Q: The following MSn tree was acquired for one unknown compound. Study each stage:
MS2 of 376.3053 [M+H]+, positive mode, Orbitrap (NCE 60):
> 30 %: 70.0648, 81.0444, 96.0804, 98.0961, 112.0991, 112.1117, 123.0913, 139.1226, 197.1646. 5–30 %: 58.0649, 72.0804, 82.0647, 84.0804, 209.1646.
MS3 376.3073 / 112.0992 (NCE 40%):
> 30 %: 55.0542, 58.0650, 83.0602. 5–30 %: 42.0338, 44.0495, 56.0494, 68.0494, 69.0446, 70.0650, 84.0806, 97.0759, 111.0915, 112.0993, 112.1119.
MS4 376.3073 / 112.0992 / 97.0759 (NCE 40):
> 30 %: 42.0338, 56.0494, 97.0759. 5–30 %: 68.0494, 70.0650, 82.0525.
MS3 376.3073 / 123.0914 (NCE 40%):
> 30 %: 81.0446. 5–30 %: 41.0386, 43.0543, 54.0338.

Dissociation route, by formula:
C21H38N5O+, minus C15H26N3O gives C6H12N2+, minus CH3 gives C5H9N2+
C21H38N5O+, minus C14H27N3O gives C7H11N2+
1. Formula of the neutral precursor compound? C21H37N5O
2. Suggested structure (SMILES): n1ccn(C(C)C)c1CN1CCCN(C(C)C(=O)N2CCCCCC2)CC1
